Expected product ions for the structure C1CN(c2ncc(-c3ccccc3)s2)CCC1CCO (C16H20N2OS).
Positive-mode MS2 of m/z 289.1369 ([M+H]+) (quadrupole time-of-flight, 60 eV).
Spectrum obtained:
{"peak_mz": [77.039,91.055,102.047,103.055,104.053,116.050,117.057,121.011,130.066,134.019,135.027,161.030,162.038,176.041,177.047,189.048],
 "height": [5,100,5,18,4,13,7,4,14,25,47,9,13,7,5,41]}
CCS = 171.2
